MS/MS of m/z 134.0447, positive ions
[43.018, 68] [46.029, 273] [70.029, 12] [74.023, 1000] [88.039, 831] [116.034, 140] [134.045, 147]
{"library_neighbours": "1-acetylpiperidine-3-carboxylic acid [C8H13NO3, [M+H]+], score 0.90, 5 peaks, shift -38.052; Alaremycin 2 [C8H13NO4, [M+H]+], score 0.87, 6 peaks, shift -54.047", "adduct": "[M+H]+", "neutral_mass": "133.0375", "candidate_formulas": "C4H7NO4 (-0.6 ppm)", "formula": "C4H7NO4", "precursor_ion": "C4H8NO4+", "instrument": "Orbitrap ID-X", "collision_energy": "NCE 15"}
